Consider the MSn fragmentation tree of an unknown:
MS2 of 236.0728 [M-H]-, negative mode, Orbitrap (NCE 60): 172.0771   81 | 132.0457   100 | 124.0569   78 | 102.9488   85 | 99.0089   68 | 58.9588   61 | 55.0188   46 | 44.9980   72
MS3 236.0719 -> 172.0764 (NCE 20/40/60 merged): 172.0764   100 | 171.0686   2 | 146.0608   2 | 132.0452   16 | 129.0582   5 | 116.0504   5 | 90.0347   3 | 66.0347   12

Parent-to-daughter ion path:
C12H11FNO3- -(CHFO2)-> C11H10NO-
formula: C12H12FNO3
smiles: Cc1ccc(N2CC(C(=O)O)CC2=O)c(F)c1
name: 1-(2-fluoro-4-methylphenyl)-5-oxopyrrolidine-3-carboxylic acid
